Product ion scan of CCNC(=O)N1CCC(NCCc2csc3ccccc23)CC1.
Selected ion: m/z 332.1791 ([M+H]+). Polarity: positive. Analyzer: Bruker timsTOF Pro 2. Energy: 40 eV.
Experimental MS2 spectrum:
|m/z|RelativeIntensity|Annotation|
|:---|:---|:---|
|70.066|20|C4H8N+|
|82.065|26|C5H8N+|
|84.081|100|C5H10N+|
|97.065|20|C6H9O+|
|127.087|13|C6H11N2O+|
|133.102|64||
|139.087|31|C7H11N2O+|
|161.043|40|C10H9S+|
